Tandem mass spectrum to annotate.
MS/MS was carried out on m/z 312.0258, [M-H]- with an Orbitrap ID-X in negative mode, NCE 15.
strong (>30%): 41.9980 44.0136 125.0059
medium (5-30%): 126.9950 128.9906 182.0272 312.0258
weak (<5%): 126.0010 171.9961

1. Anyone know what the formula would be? C14H13ClFNO2S
2. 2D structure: O=C(NCCC(O)c1cccs1)c1c(F)cccc1Cl
